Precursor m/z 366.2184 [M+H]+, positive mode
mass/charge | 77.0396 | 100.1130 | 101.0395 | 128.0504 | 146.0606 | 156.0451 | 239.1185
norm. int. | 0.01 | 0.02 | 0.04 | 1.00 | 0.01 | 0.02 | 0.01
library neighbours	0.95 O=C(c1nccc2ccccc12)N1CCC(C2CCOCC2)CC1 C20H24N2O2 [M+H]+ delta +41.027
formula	C22H27N3O2
smiles	C1CC(C(=O)N2CCCCCC2)CCN1C(=O)c1nccc2ccccc12
instrument	Bruker timsTOF Pro 2
collision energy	60 eV
ccs	186.1
